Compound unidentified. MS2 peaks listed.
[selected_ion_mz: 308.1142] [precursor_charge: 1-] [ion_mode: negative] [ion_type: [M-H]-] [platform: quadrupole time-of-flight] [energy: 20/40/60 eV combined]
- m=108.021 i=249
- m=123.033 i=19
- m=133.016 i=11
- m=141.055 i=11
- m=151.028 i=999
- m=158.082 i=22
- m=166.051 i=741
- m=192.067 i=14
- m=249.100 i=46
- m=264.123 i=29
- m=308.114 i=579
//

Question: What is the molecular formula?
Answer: C15H19NO6
Question: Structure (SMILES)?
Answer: N(C(=O)c1cccc(OC)c1O)C1(CC(=O)O)CCOCC1
